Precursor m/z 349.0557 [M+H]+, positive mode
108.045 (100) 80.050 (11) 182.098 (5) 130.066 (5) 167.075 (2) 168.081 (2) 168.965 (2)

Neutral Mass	348.0473
Formula	C16H17BrN2O2
Smiles	Cc1[nH]ccc1C(=O)N1CCOC(c2cccc(Br)c2)C1
Instrument	Bruker timsTOF Pro 2
Collision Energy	60 eV
Ccs	174.8
